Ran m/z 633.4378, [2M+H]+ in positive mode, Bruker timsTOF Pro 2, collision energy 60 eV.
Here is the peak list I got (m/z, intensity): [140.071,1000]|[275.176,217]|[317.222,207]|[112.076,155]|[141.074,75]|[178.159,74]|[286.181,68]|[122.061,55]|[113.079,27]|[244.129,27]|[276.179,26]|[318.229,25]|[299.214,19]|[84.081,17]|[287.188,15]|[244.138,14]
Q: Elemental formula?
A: C19H28N2O2
Q: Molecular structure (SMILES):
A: CC(C)c1cccc(C(C)C)c1NC(=O)C1CCN(C)C(=O)C1
